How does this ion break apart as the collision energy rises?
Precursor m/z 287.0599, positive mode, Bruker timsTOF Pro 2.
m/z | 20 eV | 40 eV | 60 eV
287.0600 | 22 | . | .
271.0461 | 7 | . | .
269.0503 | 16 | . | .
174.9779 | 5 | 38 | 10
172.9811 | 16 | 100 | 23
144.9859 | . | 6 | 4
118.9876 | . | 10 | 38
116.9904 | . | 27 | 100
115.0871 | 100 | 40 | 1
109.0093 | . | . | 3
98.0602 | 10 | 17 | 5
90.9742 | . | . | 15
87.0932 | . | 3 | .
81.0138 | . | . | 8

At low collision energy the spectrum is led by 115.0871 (C5H11N2O+); at high energy, 116.9904 (C5H3ClF+) takes over.
{"adduct": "[M+H]+", "formula": "C12H12ClFN2O3", "smiles": "CN1CCC(NC(=O)c2cc(F)cc(Cl)c2O)C1=O"}
